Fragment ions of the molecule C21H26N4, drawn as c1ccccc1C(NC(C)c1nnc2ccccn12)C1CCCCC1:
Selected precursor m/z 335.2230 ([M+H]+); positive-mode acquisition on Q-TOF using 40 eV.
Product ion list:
91.055 <38.7> = C7H7+, 93.045 <5.7>, 95.086 <3.6> = C7H11+, 105.071 <6.4> = C8H9+, 120.057 <100.0> = C6H6N3+, 146.072 <2.3> = C8H8N3+, 173.133 <4.3> = C13H17+
